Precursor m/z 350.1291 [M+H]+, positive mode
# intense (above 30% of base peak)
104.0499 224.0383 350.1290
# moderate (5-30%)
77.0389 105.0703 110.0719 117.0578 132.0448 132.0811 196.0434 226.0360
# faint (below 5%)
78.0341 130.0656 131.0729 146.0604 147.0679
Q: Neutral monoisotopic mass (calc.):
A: 349.1209
Q: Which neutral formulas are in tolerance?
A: C14H24ClN3O3S (-2.5 ppm), C15H19N5O3S (+2.8 ppm), C16H12FN9 (+5.3 ppm), C15H16FN5O4 (+9.1 ppm); 79 CHNOPSFCl formulas within 10 ppm
Q: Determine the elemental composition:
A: C15H19N5O3S
Q: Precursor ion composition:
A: C15H20N5O3S+
Q: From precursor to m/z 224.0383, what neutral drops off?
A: C5H10N4
Q: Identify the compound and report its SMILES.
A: CCn1cnnc1CNC(=O)c1cccc(N2CCCS2(=O)=O)c1
Q: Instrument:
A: Bruker timsTOF Pro 2
Q: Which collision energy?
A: stepped 20/40/60 eV
Q: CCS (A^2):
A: 184.0
